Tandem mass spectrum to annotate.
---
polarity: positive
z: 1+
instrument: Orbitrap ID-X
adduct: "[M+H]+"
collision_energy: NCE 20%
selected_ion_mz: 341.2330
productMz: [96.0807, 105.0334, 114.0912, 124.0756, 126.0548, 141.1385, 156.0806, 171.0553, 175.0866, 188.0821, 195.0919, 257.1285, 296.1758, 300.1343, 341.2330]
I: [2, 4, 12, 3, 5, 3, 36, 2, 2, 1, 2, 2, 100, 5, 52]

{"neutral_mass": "340.2263", "fragments": "296.1758 C18H22N3O+, 156.0806 C11H10N+, 124.0756 C7H10NO+, 114.0912 C6H12NO+, 105.0334 C7H5O+", "neutral_losses": "C2H7N (dimethylamine or ethylamine) to 296.1758", "formula": "C20H28N4O", "smiles": "CN(C)C1CCCN(CC(=O)NCCc2cccc3cccnc23)C1"}
